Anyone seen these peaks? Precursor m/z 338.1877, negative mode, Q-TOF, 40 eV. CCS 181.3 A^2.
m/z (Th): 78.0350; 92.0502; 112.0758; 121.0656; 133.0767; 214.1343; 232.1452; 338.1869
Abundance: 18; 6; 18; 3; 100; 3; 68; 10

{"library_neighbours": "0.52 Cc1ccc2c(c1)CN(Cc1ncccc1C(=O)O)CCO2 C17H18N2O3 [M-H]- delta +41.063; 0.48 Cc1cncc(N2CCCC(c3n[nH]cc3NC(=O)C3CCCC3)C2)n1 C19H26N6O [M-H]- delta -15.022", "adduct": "[M-H]-", "neutral_mass": "339.1947", "candidate_formulas": "C20H25N3O2 (+0.9 ppm), C15H25F4N3O (+4.7 ppm), C13H22FN9O (+5.4 ppm), C15H23F2N7 (-9.8 ppm); 29 CHNOPSFCl formulas within 10 ppm", "formula": "C20H25N3O2", "fragments": "232.1452 C13H18N3O-; 133.0767 C8H9N2-; 112.0758 C6H10NO-; 92.0502 C6H6N-; 78.0350 C5H4N-", "rdbe": "10", "groups": "amide; phenol; tertiary amine; benzene ring; pyridine; piperidine", "name": "3-(4-hydroxyphenyl)-N-{1-[(pyridin-4-yl)methyl]piperidin-4-yl}propanamide", "smiles": "O=C(CCc1ccc(O)cc1)NC1CCN(Cc2ccncc2)CC1"}
